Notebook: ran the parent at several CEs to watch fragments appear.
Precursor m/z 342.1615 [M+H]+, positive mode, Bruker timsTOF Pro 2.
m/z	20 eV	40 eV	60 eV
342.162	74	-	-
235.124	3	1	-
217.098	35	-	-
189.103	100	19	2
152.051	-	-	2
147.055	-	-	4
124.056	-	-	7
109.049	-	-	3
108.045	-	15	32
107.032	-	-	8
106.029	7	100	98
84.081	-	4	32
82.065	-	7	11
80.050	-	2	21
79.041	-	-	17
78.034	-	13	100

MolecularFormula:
C19H20FN3O2
Structure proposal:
CN(C(=O)C1CCCCN1C(=O)c1cccnc1)c1ccc(F)cc1
